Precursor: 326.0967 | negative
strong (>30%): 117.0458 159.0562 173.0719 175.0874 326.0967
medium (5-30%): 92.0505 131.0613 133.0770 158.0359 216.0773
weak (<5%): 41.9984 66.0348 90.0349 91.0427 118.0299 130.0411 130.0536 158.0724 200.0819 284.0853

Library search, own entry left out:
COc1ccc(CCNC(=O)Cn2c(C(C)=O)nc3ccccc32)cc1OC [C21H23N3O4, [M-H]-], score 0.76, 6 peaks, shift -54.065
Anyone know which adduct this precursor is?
[M-H]-
Neutral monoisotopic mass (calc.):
327.1041
Possible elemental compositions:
C17H17N3O2S (-0.5 ppm), C15H11F2N7 (-1.3 ppm), C14H21ClF3NS (+1.4 ppm), C9H19ClFN7OS (-1.4 ppm), C14H15F2N3O4 (+2.8 ppm); 29 CHNOPSFCl formulas within 5 ppm
Formula:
C17H17N3O2S
Major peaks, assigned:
216.0773 C11H10N3O2-, 175.0874 C10H11N2O-, 173.0719 C10H9N2O-, 159.0562 C9H7N2O-, 133.0770 C8H9N2-, 131.0613 C8H7N2-, 117.0458 C7H5N2-, 92.0505 C6H6N-
Structure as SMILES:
CC(=O)Nc1ccc(C2=NN(C(C)=O)C(c3cccs3)C2)cc1
Instrument:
Orbitrap ID-X, MSn scans merged into one pseudo-MS2
Collision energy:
NCE 20/40/45/60 merged
